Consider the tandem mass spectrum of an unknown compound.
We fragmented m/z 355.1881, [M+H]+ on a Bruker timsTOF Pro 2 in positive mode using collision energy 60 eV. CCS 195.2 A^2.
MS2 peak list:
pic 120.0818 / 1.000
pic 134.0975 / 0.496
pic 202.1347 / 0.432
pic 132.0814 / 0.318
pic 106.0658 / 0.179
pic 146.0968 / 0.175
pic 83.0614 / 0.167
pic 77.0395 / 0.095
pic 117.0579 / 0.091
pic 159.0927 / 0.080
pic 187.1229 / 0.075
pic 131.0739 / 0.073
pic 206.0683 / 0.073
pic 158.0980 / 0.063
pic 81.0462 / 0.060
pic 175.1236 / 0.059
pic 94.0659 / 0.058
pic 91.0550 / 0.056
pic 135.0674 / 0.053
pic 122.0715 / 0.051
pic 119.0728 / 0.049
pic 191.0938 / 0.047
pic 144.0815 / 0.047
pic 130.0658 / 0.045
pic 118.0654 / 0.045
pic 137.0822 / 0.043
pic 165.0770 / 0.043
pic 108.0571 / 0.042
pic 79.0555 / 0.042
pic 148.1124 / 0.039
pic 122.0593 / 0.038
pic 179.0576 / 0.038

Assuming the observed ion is [M+H]+, M is 355.1881 - 1.0073 = 354.1808 Da.
formula_candidates=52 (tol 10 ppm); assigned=C18H22N6O2; error=+1.1 ppm; rdbe=11
My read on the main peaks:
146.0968 C10H12N+, loss of C8H11N5O2
134.0975 C9H12N+, loss of C9H11N5O2
132.0814 C9H10N+, loss of C9H13N5O2
120.0818 C8H10N+, loss of C10H13N5O2
117.0579 C8H7N+, loss of C10H16N5O2
106.0658 C7H8N+, loss of C11H15N5O2
77.0395 C6H5+, loss of C12H18N6O2
Substructure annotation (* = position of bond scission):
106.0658 *C(*)c1ccc(C)nc1
Here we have 3,7-dimethyl-8-[4-(6-methylpyridin-3-yl)piperidin-1-yl]-2,3,6,7-tetrahydro-1H-purine-2,6-dione, C18H22N6O2, whose SMILES is C1CN(c2nc3c(c(=O)[nH]c(=O)n3C)n2C)CCC1c1ccc(C)nc1.
